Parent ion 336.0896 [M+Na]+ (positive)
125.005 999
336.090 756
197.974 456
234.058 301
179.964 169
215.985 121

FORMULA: C15H15N5OS
SMILES: O=C(Cc1ccsc1)NCCn1ccc(-c2cnccn2)n1
INSTRUMENT: Orbitrap ID-X
COLLISION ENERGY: NCE 30%
